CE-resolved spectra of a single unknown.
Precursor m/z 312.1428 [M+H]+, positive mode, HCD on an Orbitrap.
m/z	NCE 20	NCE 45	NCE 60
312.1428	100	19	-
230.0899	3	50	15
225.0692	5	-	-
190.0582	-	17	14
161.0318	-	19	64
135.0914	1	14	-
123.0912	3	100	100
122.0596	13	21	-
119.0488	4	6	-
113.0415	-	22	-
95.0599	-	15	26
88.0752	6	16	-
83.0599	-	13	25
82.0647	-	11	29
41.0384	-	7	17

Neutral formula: C14H16F3N5. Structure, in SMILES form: c1cnc(C)n1CC1CN(c2cc(C(F)(F)F)nc(C)n2)C1. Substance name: 2-methyl-4-{3-[(2-methyl-1H-imidazol-1-yl)methyl]azetidin-1-yl}-6-(trifluoromethyl)pyrimidine.
